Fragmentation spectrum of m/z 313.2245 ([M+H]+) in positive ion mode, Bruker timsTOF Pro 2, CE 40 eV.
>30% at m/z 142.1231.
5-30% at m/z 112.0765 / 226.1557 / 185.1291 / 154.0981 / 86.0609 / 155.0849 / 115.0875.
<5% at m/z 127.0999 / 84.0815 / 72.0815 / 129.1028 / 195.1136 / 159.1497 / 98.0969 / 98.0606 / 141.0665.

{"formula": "C15H28N4O3", "smiles": "CN1CC(NC(=O)NC(C)(C)CN2CCOCC2)CCC1=O"}
